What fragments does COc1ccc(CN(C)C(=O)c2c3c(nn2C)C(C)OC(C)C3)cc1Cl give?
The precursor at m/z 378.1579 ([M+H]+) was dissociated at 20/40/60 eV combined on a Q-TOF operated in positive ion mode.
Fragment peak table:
{378.1582, 100}(C19H25ClN3O3+)  {155.0269, 73}(C8H8ClO+)  {105.0346, 6}(C7H5O+)  {222.1244, 4}(C11H16N3O2+)  {77.0395, 4}(C6H5+)  {121.0769, 3}(C7H9N2+)
Collision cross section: 187.1
